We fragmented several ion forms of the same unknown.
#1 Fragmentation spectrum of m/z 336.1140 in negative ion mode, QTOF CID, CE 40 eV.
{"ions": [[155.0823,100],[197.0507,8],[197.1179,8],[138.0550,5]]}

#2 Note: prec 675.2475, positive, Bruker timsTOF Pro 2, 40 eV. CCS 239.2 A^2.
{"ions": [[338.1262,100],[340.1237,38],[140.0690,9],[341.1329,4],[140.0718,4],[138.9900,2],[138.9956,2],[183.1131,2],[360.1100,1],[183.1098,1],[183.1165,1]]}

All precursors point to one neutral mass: 337.1213 from 336.1140 as [M-H]-, 337.1201 from 675.2475 as [2M+H]+.
Q: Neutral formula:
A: C16H20ClN3O3
Q: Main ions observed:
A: from the [2M+H]+ precursor, 338.1262 C16H21ClN3O3+, 140.0718 C7H10NO2+
Q: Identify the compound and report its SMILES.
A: c1ccc(C(=O)NCCNC(=O)C2CCN(C)C(=O)C2)c(Cl)c1
